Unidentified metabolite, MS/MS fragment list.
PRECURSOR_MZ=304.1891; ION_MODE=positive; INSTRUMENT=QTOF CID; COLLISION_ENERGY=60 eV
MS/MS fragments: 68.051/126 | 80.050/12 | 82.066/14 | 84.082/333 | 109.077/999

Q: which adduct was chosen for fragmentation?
[M+H]+
Formula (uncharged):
C14H21N7O
Annotation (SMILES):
Cc1n[nH]c(C)c1CN1CCCC(n2cnc(C(N)=O)n2)C1
Common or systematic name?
1-{1-[(3,5-dimethyl-1H-pyrazol-4-yl)methyl]piperidin-3-yl}-1H-1,2,4-triazole-3-carboxamide
